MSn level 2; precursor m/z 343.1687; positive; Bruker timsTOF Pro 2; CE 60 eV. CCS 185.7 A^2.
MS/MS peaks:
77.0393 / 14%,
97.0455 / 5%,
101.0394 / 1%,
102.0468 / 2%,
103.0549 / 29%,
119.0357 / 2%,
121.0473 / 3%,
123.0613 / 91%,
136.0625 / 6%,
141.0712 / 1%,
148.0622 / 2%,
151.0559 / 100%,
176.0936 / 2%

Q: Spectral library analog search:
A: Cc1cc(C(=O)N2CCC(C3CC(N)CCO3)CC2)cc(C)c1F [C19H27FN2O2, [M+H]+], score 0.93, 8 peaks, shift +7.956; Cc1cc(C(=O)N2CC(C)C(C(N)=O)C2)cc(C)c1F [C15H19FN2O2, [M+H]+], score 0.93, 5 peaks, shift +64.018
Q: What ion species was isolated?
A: [M+H]+
Q: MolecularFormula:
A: C17H19FN6O
Q: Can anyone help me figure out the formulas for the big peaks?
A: 151.0559 C9H8FO+, 123.0613 C8H8F+
Q: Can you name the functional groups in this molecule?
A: amide, benzene ring, imidazole, pyrimidine, aryl fluoride
Q: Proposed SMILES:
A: Cc1cc(C(=O)NCCCn2cnc3c(N)ncnc32)cc(C)c1F
